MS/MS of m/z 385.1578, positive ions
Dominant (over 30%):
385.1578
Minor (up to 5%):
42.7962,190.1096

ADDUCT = [M+H]+
NEUTRAL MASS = 384.1508
FORMULA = C21H24N2O3S
SMILES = O=C1CCCCN1c1cccc(NS(=O)(=O)c2ccc3c(c2)CCCC3)c1
INSTRUMENT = Orbitrap ID-X
COLLISION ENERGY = NCE 20
